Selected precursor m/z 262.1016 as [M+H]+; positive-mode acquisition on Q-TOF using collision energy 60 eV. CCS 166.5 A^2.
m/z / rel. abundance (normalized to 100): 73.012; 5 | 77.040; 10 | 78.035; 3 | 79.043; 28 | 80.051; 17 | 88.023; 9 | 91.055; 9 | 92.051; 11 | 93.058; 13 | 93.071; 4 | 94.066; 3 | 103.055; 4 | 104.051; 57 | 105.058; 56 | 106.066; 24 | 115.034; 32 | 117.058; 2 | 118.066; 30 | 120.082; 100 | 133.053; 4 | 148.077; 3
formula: C13H15N3OS
smiles: Cc1csc(NC(=O)CC(C)c2ccncc2)n1
